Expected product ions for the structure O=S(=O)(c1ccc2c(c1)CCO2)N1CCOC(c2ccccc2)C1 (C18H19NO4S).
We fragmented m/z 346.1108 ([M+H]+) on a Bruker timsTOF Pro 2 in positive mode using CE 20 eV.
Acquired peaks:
add_peak(163.0999, 1.00) (C10H13NO+)
add_peak(346.1111, 0.82) (C18H20NO4S+)
add_peak(146.0972, 0.73) (C10H12N+)
add_peak(183.0118, 0.49) (C8H7O3S+)
add_peak(129.0701, 0.11) (C10H9+)
add_peak(132.0811, 0.09) (C9H10N+)
add_peak(167.0165, 0.08) (C8H7O2S+)
add_peak(119.0497, 0.05) (C8H7O+)
add_peak(226.0530, 0.05) (C10H12NO3S+)
add_peak(117.0699, 0.04) (C9H9+)
add_peak(135.0441, 0.04)
add_peak(105.0703, 0.03) (C8H9+)
